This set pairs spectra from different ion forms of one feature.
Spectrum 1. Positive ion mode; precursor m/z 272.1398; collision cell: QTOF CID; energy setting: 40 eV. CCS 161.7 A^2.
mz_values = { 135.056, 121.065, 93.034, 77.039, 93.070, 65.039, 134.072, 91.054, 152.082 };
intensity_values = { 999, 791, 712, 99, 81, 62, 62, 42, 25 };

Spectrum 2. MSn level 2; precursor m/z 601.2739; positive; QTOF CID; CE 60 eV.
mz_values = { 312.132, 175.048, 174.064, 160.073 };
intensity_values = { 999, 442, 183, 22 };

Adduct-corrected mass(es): 289.1431 from 272.1398 as [M+H-H2O]+, 289.1423 from 601.2739 as [2M+Na]+.
FORMULA	C15H19N3O3
FRAGMENTS	from the [2M+Na]+ precursor, 312.132 C15H19N3NaO3+, 174.064 C7H9N3NaO+
SMILES	O=C(NC1C2CCC(C2)C1C(=O)O)c1cc2n(n1)CCC2
NAME	rac-(1R,2S,3R,4S)-3-{4H,5H,6H-pyrrolo[1,2-b]pyrazole-2-amido}bicyclo[2.2.1]heptane-2-carboxylic acid
